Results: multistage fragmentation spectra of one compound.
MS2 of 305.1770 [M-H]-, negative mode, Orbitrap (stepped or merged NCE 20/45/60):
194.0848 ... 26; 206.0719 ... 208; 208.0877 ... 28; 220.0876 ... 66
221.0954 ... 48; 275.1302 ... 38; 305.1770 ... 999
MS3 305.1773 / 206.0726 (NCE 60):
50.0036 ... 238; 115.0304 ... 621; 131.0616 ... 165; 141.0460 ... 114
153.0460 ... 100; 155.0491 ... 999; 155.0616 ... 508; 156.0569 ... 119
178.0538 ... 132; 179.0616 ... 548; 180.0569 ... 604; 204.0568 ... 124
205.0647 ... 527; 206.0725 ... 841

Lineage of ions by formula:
C19H21N4-, minus C6H13N gives C13H8N3-
formula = C19H22N4
smiles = CCCc1cc(NC(C)CC)n2c(nc3ccccc32)c1C#N
